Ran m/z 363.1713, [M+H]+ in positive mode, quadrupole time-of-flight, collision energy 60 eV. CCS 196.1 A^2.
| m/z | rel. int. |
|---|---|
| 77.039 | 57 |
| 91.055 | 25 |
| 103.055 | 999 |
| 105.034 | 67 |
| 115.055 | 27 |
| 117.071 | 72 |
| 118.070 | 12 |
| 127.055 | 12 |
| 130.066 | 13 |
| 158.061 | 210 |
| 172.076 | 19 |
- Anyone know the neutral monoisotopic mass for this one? 362.1630
- Formula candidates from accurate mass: C14H24ClFN6O2 (+1.9 ppm), C22H22N2O3 (+2.7 ppm), C13H28ClFN2O6 (+5.6 ppm), C19H24ClFN4 (-9.2 ppm); 75 CHNOPSFCl formulas within 10 ppm
- Deduce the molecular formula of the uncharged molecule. C22H22N2O3
- Informative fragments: 91.055 = benzyl/tropylium; 77.039 = phenyl
- Functional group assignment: amide; benzene ring; morpholine
- In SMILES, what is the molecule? O=C(CCc1ncc(-c2ccccc2)o1)N1CCOC(c2ccccc2)C1
